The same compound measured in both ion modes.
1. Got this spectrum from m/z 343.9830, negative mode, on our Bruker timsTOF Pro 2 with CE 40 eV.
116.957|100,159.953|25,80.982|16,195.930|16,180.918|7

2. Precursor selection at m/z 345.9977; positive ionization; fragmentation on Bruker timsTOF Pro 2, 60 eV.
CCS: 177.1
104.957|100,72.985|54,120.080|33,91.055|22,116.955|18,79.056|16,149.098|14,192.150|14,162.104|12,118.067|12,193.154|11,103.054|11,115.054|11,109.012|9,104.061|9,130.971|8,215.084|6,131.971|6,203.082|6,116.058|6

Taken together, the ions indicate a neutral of 344.9903 from 343.9830 as [M-H]-; 344.9904 from 345.9977 as [M+H]+.
1. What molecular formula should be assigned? C13H12ClNO4S2
2. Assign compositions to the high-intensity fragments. from the [M-H]- precursor, 195.930 C4H3ClNO2S2-; 180.918 C4H2ClO2S2-; 159.953 C4H2NO2S2-; 116.957 C4H2ClS-; 80.982 C4HS-
3. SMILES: O=C(O)C(Cc1ccccc1)NS(=O)(=O)c1ccc(Cl)s1
